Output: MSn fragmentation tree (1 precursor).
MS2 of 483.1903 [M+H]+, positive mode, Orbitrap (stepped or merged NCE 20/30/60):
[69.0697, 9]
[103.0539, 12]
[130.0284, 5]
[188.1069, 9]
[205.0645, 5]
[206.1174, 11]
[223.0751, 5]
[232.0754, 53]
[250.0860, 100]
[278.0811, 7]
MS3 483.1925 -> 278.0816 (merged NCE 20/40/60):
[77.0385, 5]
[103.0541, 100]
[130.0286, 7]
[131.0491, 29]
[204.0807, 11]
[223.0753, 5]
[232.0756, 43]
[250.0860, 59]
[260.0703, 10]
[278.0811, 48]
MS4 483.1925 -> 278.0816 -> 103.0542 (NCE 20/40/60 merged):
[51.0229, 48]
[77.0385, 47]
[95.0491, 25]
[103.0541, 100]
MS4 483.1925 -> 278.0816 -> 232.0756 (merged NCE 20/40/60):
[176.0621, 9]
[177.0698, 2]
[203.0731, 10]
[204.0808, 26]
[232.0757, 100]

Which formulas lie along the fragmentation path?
C29H27N2O5+ -(C12H15NO2)-> C17H12NO3+ -(C9H5NO3)-> C8H7+
C29H27N2O5+ -(C12H15NO2)-> C17H12NO3+ -(CH2O2)-> C16H10NO+
Question: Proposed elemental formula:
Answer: C29H26N2O5
Question: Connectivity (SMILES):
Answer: C(c1ccccc1)C(C(=O)OC1C(=O)N(c2ccccc2)CC1(C)C)N1C(=O)c2ccccc2C1=O
